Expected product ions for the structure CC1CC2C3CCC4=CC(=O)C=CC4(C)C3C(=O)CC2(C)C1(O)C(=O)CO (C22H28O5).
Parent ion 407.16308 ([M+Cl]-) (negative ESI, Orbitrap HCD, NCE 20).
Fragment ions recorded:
**strong** 407.16141 / 341.17416
**medium** 313.17965 / 137.06017
**weak** 371.06803
